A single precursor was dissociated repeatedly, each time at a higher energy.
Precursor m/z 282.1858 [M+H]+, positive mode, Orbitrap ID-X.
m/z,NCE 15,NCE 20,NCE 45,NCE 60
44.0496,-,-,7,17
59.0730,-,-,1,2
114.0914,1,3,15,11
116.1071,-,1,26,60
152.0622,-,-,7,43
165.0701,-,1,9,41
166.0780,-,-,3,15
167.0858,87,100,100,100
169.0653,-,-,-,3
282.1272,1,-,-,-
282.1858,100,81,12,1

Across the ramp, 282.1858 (C19H24NO+) is the base peak at the low end and 167.0858 (C13H11+) at the high end.
Q: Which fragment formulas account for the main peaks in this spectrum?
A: 167.0858 C13H11+; 166.0780 C13H10+; 165.0701 C13H9+; 116.1071 C6H14NO+; 114.0914 C6H12NO+; 44.0496 C2H6N+
Q: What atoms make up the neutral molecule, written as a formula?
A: C19H23NO
Q: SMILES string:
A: CN1CCC(OC(c2ccccc2)c2ccccc2)CC1
Q: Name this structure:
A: diphenylpyraline
